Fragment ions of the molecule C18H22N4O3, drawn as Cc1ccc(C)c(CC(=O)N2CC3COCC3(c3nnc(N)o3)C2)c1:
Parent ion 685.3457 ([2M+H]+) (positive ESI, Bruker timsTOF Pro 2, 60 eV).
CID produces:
{119.0625, 4}, {119.0856, 6} C9H11+, {119.0898, 3}, {154.0643, 3} C11H8N+, {154.0985, 9} C7H12N3O+, {197.1036, 100} C8H13N4O2+, {343.1764, 14} C18H23N4O3+
